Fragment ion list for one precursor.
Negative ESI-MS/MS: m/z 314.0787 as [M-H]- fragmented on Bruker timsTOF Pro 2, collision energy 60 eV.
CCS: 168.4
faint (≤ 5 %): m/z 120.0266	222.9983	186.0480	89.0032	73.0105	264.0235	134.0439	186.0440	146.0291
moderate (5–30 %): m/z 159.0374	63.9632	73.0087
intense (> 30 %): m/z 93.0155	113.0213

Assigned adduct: [M-H]-. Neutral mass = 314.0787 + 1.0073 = 315.0860 Da.
Exam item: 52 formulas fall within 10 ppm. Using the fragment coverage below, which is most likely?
C14H19FNO2PS +0.5 ppm, 99%
C10H16F3N3O3S -1.5 ppm, 94%
C13H15F2N3O2S +2.1 ppm, 100%
C14H16F2NO3P +7.6 ppm, 95%
The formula C13H15F2N3O2S best accounts for the observed fragments, at +2.1 ppm and RDBE 7.
Assign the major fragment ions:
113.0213 C6H3F2-, loss of C7H11N3O2S
73.0087 C6H-, loss of C7H13F2N3O2S
63.9632 O2S-, loss of C13H14F2N3
Possible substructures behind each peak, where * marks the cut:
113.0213 *c1ccc(F)cc1F
Answer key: 2,4-difluoro-N-[1-methyl-3-(propan-2-yl)-1H-pyrazol-4-yl]benzene-1-sulfonamide (C13H15F2N3O2S); SMILES CC(C)c1nn(C)cc1NS(=O)(=O)c1ccc(F)cc1F
